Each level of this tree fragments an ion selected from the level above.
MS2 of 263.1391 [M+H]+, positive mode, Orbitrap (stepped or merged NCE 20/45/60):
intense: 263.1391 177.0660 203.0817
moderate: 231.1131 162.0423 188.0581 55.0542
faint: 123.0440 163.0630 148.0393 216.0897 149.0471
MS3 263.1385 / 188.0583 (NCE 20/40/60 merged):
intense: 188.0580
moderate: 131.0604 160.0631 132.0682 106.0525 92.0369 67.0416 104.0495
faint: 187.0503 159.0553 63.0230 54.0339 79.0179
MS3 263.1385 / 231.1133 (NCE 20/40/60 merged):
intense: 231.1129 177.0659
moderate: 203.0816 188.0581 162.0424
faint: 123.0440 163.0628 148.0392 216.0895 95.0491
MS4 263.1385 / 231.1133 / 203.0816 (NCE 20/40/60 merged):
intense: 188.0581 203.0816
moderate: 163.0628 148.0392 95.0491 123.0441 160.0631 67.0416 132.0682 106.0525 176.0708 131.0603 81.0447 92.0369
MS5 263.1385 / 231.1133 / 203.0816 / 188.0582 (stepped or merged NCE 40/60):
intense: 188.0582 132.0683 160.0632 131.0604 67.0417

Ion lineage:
C14H19N2O3+, minus C4H11O gives C10H8N2O2+
C14H19N2O3+, minus CH4O gives C13H15N2O2+, minus C2H4 gives C11H11N2O2+, minus CH3 gives C10H8N2O2+
{"formula": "C14H18N2O3", "smiles": "COc1ccc2oc(N3CCC(OC)CC3)nc2c1"}
